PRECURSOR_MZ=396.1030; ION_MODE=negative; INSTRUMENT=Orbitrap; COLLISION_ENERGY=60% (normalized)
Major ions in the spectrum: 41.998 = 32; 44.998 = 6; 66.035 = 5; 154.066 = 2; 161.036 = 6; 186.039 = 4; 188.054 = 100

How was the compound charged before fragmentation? [M+HCOO]-
What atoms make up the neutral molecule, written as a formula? C19H17N3O2S
Structure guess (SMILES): c1(C(=O)Nc2cccc(C(N)=O)c2)c(-n2cccc2)sc2c1CCC2
